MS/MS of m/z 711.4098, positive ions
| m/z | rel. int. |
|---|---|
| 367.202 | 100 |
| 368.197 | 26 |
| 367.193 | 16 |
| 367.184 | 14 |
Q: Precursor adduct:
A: [2M+Na]+
Q: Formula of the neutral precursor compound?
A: C20H28N2O3
Q: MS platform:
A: Bruker timsTOF Pro 2
Q: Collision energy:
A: 40 eV
